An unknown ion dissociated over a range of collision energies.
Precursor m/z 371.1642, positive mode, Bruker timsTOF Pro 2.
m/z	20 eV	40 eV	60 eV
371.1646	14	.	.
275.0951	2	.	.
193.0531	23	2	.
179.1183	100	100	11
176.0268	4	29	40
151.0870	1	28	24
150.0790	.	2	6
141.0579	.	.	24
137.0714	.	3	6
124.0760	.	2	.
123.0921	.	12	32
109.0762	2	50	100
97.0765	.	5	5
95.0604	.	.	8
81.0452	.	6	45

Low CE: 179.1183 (C10H15N2O+) most intense. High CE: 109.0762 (C6H9N2+) most intense.
Which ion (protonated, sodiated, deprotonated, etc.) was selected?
[M+H]+
Annotate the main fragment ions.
193.0531 C10H10ClN2+; 179.1183 C10H15N2O+; 176.0268 C10H7ClN+; 151.0870 C8H11N2O+; 141.0579 C10H7N+; 123.0921 C7H11N2+; 109.0762 C6H9N2+; 81.0452 C4H5N2+
Neutral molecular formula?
C20H23ClN4O
Report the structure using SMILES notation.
CCn1cc(C2OCCCC2NCc2cc(Cl)cc3cccnc23)cn1
Any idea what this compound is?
(2R,3S)-N-[(6-chloroquinolin-8-yl)methyl]-2-(1-ethyl-1H-pyrazol-4-yl)oxan-3-amine
